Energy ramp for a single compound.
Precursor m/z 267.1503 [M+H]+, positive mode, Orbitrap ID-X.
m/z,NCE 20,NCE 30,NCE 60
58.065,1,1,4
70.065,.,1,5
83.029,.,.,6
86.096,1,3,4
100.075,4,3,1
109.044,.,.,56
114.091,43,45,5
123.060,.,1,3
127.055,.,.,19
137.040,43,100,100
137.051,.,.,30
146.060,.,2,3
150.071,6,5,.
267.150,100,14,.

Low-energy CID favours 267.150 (C14H20FN2O2+), whereas high-energy CID favours 137.040 (C8H6FO+).
1. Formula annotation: C14H19FN2O2
2. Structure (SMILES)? c1cc(F)c(C)cc1C(=O)NCC1CN(C)CCO1
